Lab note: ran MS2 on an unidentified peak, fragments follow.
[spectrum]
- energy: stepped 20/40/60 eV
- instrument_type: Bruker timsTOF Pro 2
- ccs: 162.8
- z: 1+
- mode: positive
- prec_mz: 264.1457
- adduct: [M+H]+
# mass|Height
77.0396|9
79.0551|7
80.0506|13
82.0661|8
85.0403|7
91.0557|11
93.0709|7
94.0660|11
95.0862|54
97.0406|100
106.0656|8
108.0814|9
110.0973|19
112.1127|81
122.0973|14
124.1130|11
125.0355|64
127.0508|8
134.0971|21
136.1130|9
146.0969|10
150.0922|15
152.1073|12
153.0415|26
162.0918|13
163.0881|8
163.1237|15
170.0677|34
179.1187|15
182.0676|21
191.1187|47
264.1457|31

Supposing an [M+H]+ ion, M works out to 264.1457 - 1.0073 = 263.1384 Da.
8 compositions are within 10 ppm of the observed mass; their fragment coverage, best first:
C12H17N5O2 +0.8 ppm, 100%
C9H18FN5O3 -3.6 ppm, 73%
C10H22N3O3P -5.5 ppm, 61%
Highest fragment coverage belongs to C12H17N5O2, which deviates by +0.8 ppm and has RDBE 7.
Proposed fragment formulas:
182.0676 C6H8N5O2+, loss of C6H10
170.0677 C5H8N5O2+, loss of C7H10
153.0415 C5H5N4O2+, loss of C7H13N
122.0973 C8H12N+, loss of C4H6N4O2
112.1127 C7H14N+, loss of C5H4N4O2
110.0973 C7H12N+, loss of C5H6N4O2
95.0862 C7H11+, loss of C5H7N5O2
94.0660 C6H8N+, loss of C6H10N4O2
80.0506 C5H6N+, loss of C7H12N4O2
This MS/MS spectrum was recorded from NC(=O)Cn1cc(C(=O)NCC2(C3CC3)CC2)nn1, which has the formula C12H17N5O2.
